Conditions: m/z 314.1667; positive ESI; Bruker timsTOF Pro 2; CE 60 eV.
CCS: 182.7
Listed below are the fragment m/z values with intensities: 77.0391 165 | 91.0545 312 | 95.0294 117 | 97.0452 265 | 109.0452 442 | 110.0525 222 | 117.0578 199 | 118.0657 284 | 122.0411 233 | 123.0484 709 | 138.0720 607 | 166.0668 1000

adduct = [M+H]+
formula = C18H20FN3O
smiles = CN(C)c1ccc(C(=O)N2CCCC2c2ccncc2)cc1F
